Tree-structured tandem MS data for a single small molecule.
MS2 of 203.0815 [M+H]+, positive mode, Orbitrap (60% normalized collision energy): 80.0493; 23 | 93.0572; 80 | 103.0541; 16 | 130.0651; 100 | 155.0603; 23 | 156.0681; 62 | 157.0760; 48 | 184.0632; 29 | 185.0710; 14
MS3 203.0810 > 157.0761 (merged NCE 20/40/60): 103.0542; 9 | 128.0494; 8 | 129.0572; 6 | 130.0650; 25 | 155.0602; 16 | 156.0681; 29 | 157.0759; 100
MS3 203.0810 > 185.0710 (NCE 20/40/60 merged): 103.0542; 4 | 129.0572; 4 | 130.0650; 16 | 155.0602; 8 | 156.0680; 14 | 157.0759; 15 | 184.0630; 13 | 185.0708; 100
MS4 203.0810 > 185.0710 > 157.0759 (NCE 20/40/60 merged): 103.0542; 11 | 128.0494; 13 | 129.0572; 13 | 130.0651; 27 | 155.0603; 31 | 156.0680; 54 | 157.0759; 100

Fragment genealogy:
C11H11N2O2+ -(CH2O2)-> C10H9N2+
C11H11N2O2+ -(H2O)-> C11H9N2O+ -(CO)-> C10H9N2+
Question: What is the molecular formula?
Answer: C11H10N2O2
Question: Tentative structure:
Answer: c1cnccc1Cn1cccc1C(=O)O
